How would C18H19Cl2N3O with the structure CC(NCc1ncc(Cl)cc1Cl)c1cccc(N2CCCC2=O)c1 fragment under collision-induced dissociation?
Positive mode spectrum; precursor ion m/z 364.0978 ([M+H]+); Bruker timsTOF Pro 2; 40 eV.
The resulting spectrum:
188.1075 999 (C12H14NO+)
170.0968 284 (C12H12N+)
159.9720 195 (C6H4Cl2N+)
176.9986 67 (C6H7Cl2N2+)
132.0813 63 (C9H10N+)
144.0814 36 (C10H10N+)
120.0814 32 (C8H10N+)
160.1126 30 (C11H14N+)
118.0653 27 (C8H8N+)
145.0885 22 (C10H11N+)
130.0659 21 (C9H8N+)
Collision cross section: 183.8
